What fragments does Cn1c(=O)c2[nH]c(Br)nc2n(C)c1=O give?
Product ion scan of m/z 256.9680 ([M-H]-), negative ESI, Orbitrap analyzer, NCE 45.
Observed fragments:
* 78.9183 42
* 162.0173 2
* 163.0252 4
* 171.9507 13
* 198.9375 2
* 199.9455 80
* 212.9168 3
* 212.9408 4
* 213.9486 2
* 217.9559 5
* 241.9434 100
* 256.9668 54
